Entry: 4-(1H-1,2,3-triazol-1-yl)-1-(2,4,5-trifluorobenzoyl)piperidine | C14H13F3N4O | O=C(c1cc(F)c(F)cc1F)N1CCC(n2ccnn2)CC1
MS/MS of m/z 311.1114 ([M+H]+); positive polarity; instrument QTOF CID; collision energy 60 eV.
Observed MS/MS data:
strong (>30%): 131.010 [C6H2F3+] 159.005 [C7H2F3O+]
medium (5-30%): 81.014
